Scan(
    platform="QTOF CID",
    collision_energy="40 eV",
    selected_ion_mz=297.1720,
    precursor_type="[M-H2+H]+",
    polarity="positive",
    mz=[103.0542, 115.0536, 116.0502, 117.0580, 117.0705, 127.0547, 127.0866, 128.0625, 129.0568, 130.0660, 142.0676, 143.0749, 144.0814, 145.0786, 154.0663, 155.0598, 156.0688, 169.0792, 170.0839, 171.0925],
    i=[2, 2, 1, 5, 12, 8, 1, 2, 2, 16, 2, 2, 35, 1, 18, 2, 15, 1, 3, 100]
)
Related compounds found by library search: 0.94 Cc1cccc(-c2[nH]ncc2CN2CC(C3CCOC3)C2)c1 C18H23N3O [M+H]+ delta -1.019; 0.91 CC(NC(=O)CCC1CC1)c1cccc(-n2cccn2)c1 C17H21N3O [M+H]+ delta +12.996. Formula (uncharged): C17H22N4O. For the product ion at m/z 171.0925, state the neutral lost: C6H10N2O. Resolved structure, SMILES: Cc1cccc(-c2[nH]ncc2CN2CCC(CC(N)=O)C2)c1.
